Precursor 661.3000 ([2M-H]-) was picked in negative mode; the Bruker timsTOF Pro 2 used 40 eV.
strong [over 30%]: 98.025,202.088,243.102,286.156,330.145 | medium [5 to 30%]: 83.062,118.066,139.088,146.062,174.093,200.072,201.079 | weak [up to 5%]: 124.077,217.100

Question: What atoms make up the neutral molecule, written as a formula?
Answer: C17H21N3O4
Question: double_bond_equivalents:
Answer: 9
Question: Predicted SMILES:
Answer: CC(C)c1noc(CCC(=O)Nc2ccc(C(C)C(=O)O)cc2)n1
